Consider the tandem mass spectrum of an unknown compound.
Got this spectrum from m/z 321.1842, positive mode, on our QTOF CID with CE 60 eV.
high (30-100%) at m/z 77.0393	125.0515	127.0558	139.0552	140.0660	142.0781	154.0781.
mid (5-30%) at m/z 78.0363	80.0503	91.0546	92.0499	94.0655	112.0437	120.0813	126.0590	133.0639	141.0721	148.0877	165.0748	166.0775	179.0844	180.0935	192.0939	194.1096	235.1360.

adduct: [M+H]+
formula: C15H21FN6O
smiles: CCc1ncnc(N2CCCCC2c2nc(COC)n[nH]2)c1F
